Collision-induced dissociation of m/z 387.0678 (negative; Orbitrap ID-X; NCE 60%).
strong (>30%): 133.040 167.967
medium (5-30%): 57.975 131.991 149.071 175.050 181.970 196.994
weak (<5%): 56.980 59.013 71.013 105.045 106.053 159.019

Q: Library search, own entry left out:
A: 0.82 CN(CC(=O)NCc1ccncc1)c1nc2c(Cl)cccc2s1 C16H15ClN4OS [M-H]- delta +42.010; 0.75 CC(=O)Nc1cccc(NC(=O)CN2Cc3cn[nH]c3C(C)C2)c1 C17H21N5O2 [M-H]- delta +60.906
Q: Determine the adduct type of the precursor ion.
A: [M-H]-
Q: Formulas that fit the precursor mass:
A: C19H9F5N4 (+0.9 ppm), C20H18Cl2N2O2 (+1.4 ppm), C18H17ClN4O2S (-2.6 ppm), C12H22Cl2N4O4S (+3.1 ppm); 102 CHNOPSFCl formulas within 5 ppm
Q: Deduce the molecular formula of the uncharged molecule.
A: C18H17ClN4O2S
Q: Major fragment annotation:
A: 181.970 C7H3ClN2S-, 175.050 C9H7N2O2-, 167.967 C7H3ClNS-, 149.071 C8H9N2O-, 133.040 C7H5N2O-, 131.991 C7H2NS-
Q: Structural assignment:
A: CC(=O)Nc1ccc(NC(=O)CN(C)c2nc3c(Cl)cccc3s2)cc1
